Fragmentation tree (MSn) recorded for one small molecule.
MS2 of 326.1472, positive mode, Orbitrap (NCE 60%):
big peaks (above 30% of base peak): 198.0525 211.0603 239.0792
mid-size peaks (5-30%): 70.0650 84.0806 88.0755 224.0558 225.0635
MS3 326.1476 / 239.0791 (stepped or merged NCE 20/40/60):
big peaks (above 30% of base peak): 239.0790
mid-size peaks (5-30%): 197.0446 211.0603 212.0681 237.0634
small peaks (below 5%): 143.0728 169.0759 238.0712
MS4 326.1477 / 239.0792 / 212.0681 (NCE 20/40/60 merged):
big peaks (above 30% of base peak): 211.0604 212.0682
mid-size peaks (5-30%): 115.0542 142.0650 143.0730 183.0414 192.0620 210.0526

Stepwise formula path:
C16H19F3N3O+, minus C4H9NO gives C12H10F3N2+, minus CHN gives C11H9F3N+
Q: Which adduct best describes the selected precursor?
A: [M+H]+
Q: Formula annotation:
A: C16H18F3N3O
Q: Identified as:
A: 2-{4-[7-(trifluoromethyl)quinolin-4-yl]piperazin-1-yl}ethan-1-ol
Q: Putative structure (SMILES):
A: OCCN1CCN(c2ccnc3cc(C(F)(F)F)ccc23)CC1
